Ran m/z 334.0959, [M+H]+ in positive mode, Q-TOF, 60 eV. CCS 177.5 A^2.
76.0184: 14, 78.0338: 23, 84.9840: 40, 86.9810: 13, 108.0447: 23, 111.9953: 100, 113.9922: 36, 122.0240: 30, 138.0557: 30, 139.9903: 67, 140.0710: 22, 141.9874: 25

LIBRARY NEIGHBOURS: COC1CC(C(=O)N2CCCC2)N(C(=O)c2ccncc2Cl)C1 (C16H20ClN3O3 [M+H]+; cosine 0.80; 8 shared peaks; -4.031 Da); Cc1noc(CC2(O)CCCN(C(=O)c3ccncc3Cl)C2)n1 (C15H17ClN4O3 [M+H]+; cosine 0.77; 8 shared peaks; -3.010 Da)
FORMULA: C16H16ClN3O3
FRAGMENTS: 139.9903 C6H3ClNO+; 138.0557 C7H8NO2+; 122.0240 C6H4NO2+; 111.9953 C5H3ClN+; 78.0338 C5H4N+
SMILES: COc1ccc(C2OCCC2NC(=O)c2ccncc2Cl)cn1
NAME: 3-chloro-N-[(2R,3S)-2-(6-methoxypyridin-3-yl)oxolan-3-yl]pyridine-4-carboxamide
